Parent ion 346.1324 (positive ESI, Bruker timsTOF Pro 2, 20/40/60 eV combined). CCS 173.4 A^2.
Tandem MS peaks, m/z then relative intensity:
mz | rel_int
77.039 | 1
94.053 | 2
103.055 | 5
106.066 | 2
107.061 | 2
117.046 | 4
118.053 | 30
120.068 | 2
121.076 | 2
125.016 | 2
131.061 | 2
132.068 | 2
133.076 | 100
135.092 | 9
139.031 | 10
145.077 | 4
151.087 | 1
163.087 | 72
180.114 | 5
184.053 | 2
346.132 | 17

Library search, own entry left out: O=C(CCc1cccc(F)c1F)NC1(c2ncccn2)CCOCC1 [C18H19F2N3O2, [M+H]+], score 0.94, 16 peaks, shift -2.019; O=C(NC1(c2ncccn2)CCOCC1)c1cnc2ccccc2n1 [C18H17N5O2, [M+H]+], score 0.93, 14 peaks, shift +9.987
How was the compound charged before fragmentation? [M+H]+
Top-ranked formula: C18H20ClN3O2
What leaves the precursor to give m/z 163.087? C9H10ClNO
SMILES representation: O=C(CCc1cccc(Cl)c1)NC1(c2ncccn2)CCOCC1
What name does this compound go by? 3-(3-chlorophenyl)-N-[4-(pyrimidin-2-yl)oxan-4-yl]propanamide
